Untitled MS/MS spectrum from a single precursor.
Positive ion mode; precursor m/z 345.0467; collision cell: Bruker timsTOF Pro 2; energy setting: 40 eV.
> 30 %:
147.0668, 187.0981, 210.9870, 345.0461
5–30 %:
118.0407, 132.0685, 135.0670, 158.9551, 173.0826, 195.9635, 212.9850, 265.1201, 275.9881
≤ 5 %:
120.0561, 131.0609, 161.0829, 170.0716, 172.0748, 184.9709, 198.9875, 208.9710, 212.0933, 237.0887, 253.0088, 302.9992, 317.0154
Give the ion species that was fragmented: [M+H]+
Monoisotopic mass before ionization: 344.0385
Looking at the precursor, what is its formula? C14H14BrN6+
Product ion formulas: 210.9870 C8H8BrN2+, 195.9635 C7H5BrN2+, 187.0981 C10H11N4+, 173.0826 C9H9N4+, 147.0668 C7H7N4+, 135.0670 C6H7N4+, 132.0685 C8H8N2+, 118.0407 C6H4N3+
Fragment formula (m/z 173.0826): C9H9N4+
Neutral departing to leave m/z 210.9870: C6H6N4
Give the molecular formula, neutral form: C14H13BrN6
Unsaturation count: 11
Groups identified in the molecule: aniline nitrogen, pyrrolidine, pyrimidine, aryl bromide
Report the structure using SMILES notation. Brc1cnc(C2CCCN2c2ncnc3[nH]ccc23)nc1
